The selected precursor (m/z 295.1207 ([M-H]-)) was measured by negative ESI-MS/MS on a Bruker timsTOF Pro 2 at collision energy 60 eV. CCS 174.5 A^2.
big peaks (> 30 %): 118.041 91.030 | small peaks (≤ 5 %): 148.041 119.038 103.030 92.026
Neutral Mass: 296.1273
Candidate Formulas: C13H25FO2S2 (-0.1 ppm), C16H16N4O2 (+2.2 ppm), C14H21N2O3P (-3.4 ppm), C13H20ClF3N2 (+4.3 ppm), C11H16F4N4O (+6.6 ppm); 28 CHNOPSFCl formulas within 10 ppm
Formula: C16H16N4O2
Smiles: c1(OC)cccc(C(=O)NCCNc2ccc(C#N)nc2)c1
